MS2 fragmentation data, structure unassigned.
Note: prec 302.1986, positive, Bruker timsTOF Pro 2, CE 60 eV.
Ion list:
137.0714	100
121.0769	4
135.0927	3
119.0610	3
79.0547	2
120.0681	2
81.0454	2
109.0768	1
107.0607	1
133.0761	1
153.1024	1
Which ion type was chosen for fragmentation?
[M+H]+
Enter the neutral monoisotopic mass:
301.1903
Key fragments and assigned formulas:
137.0714 C7H9N2O+, 135.0927 C8H11N2+, 121.0769 C7H9N2+
What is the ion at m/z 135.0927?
C8H11N2+
Write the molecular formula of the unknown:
C16H23N5O
SMILES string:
Cc1nn(C)c(C)c1C(=O)N(C)CC1CCc2nccn2C1
What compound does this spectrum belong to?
N-({5H,6H,7H,8H-imidazo[1,2-a]pyridin-6-yl}methyl)-N,1,3,5-tetramethyl-1H-pyrazole-4-carboxamide
